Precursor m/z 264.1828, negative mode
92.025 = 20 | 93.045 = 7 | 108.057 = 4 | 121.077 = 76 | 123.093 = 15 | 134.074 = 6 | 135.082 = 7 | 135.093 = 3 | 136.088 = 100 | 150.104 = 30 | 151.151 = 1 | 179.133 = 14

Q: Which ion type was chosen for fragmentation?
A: [M-H]-
Q: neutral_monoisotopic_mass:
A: 265.1903
Q: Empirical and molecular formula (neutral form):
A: C13H23N5O
Q: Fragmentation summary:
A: 150.104 C8H12N3-; 136.088 C7H10N3-; 134.074 C7H8N3-; 123.093 C7H11N2-; 121.077 C7H9N2-; 108.057 C5H6N3-; 93.045 C5H5N2-; 92.025 C4H2N3-
Q: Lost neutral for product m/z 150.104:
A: C5H10N2O
Q: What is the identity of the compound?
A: 3-(propan-2-yl)-1-(2-{[2-(propan-2-yl)pyrimidin-4-yl]amino}ethyl)urea
Q: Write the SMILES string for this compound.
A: n1c(NCCNC(=O)NC(C)C)ccnc1C(C)C
Q: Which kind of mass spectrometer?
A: Bruker timsTOF Pro 2
Q: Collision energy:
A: 60 eV
Q: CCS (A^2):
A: 168.6
